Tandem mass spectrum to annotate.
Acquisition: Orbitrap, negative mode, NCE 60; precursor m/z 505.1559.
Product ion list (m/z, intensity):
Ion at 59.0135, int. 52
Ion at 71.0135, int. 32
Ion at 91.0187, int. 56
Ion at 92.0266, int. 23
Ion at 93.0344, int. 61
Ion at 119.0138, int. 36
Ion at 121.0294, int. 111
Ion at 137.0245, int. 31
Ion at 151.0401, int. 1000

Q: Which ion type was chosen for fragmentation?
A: [M+HCOO]-
Q: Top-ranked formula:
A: C20H28O12
Q: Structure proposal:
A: COC(=O)c1ccccc1OC1OC(CO)C(O)C(O)C1OC1OC(C)C(O)C(O)C1O
